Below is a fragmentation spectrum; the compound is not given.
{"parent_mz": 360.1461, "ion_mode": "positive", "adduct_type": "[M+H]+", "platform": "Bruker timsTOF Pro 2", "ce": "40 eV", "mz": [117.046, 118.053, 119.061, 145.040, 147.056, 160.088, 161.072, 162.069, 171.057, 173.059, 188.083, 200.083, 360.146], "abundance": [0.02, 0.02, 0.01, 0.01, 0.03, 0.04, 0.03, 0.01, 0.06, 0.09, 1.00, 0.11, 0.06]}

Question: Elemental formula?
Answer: C20H17N5O2
Question: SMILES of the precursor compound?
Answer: N#Cc1ccc(CN2CCC(NC(=O)c3ccc4nccn4c3)C2=O)cc1
Question: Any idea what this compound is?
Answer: N-{1-[(4-cyanophenyl)methyl]-2-oxopyrrolidin-3-yl}imidazo[1,2-a]pyridine-6-carboxamide
